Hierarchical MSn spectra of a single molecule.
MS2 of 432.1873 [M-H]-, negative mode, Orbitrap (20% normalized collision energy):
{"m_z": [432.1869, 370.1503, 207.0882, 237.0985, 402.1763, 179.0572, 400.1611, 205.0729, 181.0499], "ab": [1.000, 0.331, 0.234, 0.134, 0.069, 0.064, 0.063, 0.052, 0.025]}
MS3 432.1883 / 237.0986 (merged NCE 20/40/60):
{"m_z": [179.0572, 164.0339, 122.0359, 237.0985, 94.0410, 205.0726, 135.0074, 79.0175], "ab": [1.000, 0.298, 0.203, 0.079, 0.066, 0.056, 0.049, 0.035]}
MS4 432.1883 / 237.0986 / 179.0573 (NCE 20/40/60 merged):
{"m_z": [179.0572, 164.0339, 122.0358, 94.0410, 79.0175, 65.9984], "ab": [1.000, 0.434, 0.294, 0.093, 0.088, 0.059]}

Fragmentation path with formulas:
C20H26N5O6-, minus C10H13NO3 gives C10H13N4O3-, minus C3H6O gives C7H7N4O2-
{"formula": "C20H27N5O6", "smiles": "COCCn1c(NC(CO)c2ccc(OC)c(OC)c2)nc2c1c(=O)n(C)c(=O)n2C", "name": "Sdz mks 492"}
